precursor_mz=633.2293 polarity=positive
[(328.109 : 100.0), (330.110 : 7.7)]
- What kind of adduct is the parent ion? [2M+Na]+
- Chemical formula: C15H19N3O2S
- MS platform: Bruker timsTOF Pro 2
- Collision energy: stepped 20/40/60 eV
- Collision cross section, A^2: 258.0
